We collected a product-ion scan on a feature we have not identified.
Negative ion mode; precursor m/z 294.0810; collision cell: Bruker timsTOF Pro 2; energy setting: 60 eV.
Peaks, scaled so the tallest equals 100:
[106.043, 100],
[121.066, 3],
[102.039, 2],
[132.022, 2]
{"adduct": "[M-H]-", "neutral_mass": "295.0878", "precursor_ion": "C14H16NO4S-", "fragments": "121.066 C8H9O-, 106.043 C7H6O-", "formula": "C14H17NO4S", "rdbe": "7", "groups": "carboxylic acid; amide; methoxy; thioether; benzene ring", "smiles": "COc1cccc(CC(=O)NC2(C(=O)O)CCSC2)c1", "name": "3-[2-(3-methoxyphenyl)acetamido]thiolane-3-carboxylic acid"}
